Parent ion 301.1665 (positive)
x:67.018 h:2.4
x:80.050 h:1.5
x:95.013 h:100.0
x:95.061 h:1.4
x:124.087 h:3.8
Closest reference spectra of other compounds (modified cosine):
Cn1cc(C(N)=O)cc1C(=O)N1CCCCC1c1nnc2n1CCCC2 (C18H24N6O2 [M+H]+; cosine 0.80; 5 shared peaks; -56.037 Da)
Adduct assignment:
[M+H]+
What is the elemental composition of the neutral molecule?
C16H20N4O2
Precursor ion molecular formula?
C16H21N4O2+
Formula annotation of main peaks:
124.087 C6H10N3+, 95.013 C5H3O2+
Hydrogen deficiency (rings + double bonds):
9
What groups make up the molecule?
amide, piperidine, furan
Any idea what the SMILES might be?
o1ccc(C(=O)N2CCC(N(C)c3ccc(C)nn3)CC2)c1
Which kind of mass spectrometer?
Bruker timsTOF Pro 2
CE:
60 eV
Collision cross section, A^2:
172.6
